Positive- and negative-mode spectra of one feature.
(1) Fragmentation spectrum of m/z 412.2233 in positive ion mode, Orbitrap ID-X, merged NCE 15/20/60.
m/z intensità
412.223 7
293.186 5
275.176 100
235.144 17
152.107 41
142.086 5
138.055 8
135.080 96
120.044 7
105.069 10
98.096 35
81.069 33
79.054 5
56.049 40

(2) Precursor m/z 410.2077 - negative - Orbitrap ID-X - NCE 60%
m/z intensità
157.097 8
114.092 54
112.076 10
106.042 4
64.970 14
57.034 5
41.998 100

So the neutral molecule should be 411.2160 from 412.2233 as [M+H]+; 411.2150 from 410.2077 as [M-H]-.
What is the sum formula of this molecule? C23H29N3O4. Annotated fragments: from the [M-H]- precursor, 157.097 C7H13N2O2-, 114.092 C6H12NO-, 112.076 C6H10NO-, 57.034 C3H5O-, 41.998 CNO-. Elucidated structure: COc1ccc(CCNC(=O)NC2CCCC(OC(=O)Nc3ccccc3)C2)cc1.
